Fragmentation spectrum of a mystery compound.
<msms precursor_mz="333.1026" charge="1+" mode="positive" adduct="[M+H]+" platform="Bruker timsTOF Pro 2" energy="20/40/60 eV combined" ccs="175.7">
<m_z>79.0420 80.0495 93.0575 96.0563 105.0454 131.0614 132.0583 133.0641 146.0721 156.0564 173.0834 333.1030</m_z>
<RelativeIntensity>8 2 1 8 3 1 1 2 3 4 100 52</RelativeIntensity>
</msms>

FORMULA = C15H16N4O3S
GROUPS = aniline nitrogen; sulfonamide; pyridine; furan; pyrazole
SMILES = Cc1cc(S(=O)(=O)Nc2ccnn2Cc2cccnc2)c(C)o1
NAME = 2,5-dimethyl-N-{1-[(pyridin-3-yl)methyl]-1H-pyrazol-5-yl}furan-3-sulfonamide
